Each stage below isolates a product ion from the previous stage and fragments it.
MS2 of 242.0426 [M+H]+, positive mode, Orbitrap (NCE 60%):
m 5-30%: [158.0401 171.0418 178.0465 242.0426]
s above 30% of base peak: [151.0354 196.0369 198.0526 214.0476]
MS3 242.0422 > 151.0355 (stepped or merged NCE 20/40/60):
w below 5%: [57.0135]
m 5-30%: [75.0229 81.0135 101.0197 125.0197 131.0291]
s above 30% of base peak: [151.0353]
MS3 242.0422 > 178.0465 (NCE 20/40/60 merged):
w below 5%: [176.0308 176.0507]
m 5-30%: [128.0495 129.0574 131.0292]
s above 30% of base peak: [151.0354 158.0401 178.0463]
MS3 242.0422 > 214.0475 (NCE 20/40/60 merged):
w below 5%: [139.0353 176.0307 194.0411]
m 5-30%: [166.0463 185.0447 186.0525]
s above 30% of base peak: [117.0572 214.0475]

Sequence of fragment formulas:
C11H7F3NO2+ -(CHFO2)-> C10H6F2N+
C11H7F3NO2+ -(CO)-> C10H7F3NO+
Neutral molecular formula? C11H6F3NO2
In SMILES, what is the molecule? O=C(O)c1cncc2c(C(F)(F)F)cccc12
